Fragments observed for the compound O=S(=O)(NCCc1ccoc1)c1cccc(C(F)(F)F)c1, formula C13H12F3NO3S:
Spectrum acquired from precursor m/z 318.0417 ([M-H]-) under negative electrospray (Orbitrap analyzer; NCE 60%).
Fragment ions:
63.9619 (73, O2S-), 64.9697 (179, HO2S-), 145.0263 (999), 160.0372 (460), 161.0212 (75), 189.0161 (62), 208.9880 (570), 223.9990 (132)
